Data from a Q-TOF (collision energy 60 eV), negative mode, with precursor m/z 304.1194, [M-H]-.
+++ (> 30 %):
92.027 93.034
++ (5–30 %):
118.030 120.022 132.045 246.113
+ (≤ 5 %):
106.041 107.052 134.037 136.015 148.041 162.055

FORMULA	C16H19NO5
SMILES	N1(C(=O)c2ccc(OCC(=O)O)cc2)CCOCC2(CC2)C1
NAME	2-(4-{5-oxa-8-azaspiro[2.6]nonane-8-carbonyl}phenoxy)acetic acid
